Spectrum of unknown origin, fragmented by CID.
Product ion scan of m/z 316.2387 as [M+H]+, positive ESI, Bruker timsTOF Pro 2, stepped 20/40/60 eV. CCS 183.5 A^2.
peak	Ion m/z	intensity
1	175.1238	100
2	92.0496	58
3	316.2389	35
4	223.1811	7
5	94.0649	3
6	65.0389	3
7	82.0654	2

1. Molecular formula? C19H29N3O
2. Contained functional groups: amide; tertiary amine; pyridine; piperidine
3. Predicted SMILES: C(c1cccnc1)N1CCCCC1C(=O)NCC1(CC)CCC1
4. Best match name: N-[(1-ethylcyclobutyl)methyl]-1-[(pyridin-3-yl)methyl]piperidine-2-carboxamide
